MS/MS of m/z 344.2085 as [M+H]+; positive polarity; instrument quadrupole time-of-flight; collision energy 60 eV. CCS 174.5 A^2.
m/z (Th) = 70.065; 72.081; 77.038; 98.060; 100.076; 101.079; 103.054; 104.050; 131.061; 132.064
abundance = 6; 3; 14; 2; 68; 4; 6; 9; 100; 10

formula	C18H25N5O2
smiles	O=C(CN1CCOCC1)N1CCN(Cc2cccc3cn[nH]c23)CC1
